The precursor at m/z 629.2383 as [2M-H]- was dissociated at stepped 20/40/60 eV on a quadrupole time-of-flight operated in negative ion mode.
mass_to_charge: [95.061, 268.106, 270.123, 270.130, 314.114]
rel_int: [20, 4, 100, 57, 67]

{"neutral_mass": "315.1219", "formula": "C16H17N3O4", "precursor_ion": "C32H33N6O8-", "fragments": "314.114 C16H16N3O4-, 270.123 C15H16N3O2-, 95.061 C5H7N2-", "smiles": "CCc1cc(C(=O)NC(C(=O)O)c2ccc3c(c2)CCO3)n[nH]1"}
